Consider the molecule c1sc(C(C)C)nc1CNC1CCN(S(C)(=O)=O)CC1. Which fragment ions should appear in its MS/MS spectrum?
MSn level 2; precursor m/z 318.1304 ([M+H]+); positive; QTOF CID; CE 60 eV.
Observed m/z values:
strong (>30%): 70.9956 140.0534 [C7H10NS+]
medium (5-30%): 84.0812 [C5H10N+] 98.0064 [C4H4NS+] 106.0653
weak (<5%): 70.0661 [C4H8N+] 79.0548 [C6H7+] 80.0500 [C5H6N+] 82.0655 [C5H8N+] 107.0728 125.0289 [C6H7NS+]
